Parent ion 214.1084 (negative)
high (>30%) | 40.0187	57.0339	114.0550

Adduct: [M-H]-
Neutral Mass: 215.1158
Formula: C10H17NO4
Precursor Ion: C10H16NO4-
Class: Carboxylic acids and derivatives / Amino acids, peptides, and analogues
Smiles: CC(C)(C)OC(=O)N1CCCC1C(=O)O
Name: N-Boc-D-proline
Instrument: Orbitrap ID-X
Collision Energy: NCE 60
